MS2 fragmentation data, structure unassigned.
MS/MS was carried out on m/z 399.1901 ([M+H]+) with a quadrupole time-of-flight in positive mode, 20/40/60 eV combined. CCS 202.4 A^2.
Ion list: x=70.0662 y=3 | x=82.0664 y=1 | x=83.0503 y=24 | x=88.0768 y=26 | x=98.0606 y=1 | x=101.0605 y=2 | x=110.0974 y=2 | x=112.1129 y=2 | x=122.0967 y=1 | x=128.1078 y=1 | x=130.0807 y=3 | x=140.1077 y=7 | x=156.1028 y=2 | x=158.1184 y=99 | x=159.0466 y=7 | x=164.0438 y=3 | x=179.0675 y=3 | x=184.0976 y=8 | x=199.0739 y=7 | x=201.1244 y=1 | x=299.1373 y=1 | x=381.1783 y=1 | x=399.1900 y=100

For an [M+H]+ ion, the uncharged species has mass 399.1901 - 1.0073 = 398.1828 Da.
Elemental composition C20H25F3N2O3 (+2.8 ppm, RDBE 8), picked from 97 formulas within 10 ppm.
Can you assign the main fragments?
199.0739 C11H10F3+, loss of C9H16N2O3
184.0976 C9H14NO3+, loss of C11H12F3N
158.1184 C8H16NO2+, loss of C12H10F3NO
140.1077 C8H14NO+, loss of C12H12F3NO2
88.0768 C4H10NO+, loss of C16H16F3NO2
83.0503 C5H7O+, loss of C15H19F3N2O2
70.0662 C4H8N+, loss of C16H18F3NO3
Portions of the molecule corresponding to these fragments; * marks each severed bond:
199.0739 *C1CC(c2cccc(C(F)(F)F)c2)C1
184.0976 *C(=O)N1CC(C)OC2(CCOC2)C1
158.1184 *N1CC(C)OC2(CCOC2)C1
83.0503 *CC1(*)CCOC1
Annotated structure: 7-methyl-N-[(1r,3r)-3-[3-(trifluoromethyl)phenyl]cyclobutyl]-2,6-dioxa-9-azaspiro[4.5]decane-9-carboxamide (C20H25F3N2O3), CC1CN(C(=O)NC2CC(c3cccc(C(F)(F)F)c3)C2)CC2(CCOC2)O1
